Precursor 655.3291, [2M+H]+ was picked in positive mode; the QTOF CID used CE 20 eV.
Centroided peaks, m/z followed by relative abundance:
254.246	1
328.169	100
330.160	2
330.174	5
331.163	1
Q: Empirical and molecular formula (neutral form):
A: C15H25N3O3S
Q: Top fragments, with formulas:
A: 328.169 C15H26N3O3S+
